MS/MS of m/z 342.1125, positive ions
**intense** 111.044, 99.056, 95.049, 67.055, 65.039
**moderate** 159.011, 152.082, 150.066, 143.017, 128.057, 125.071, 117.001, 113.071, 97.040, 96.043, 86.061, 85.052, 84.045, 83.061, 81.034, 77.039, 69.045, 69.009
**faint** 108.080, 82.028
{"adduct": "[M+H]+", "neutral_mass": "341.1045", "formula": "C14H19N3O5S", "fragments": "152.082 C7H10N3O+; 125.071 C6H9N2O+; 99.056 C4H7N2O+; 95.049 C6H7O+; 84.045 C4H6NO+; 81.034 C5H5O+; 67.055 C5H7+; 65.039 C5H5+", "groups": "sulfonamide, morpholine, furan", "smiles": "CCc1nnc(C2CN(S(=O)(=O)c3cc(C)oc3C)CCO2)o1", "instrument": "Bruker timsTOF Pro 2", "collision_energy": "60 eV", "ccs": "175.0"}
